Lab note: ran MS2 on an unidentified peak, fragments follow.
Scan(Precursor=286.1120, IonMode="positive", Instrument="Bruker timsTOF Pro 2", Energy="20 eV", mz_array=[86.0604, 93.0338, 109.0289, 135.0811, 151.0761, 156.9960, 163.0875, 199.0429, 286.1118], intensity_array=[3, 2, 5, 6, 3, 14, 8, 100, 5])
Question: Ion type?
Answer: [M+H]+
Question: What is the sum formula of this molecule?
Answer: C13H19NO4S
Question: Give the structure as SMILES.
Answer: CCCOc1ccc(S(=O)(=O)N2CCOCC2)cc1
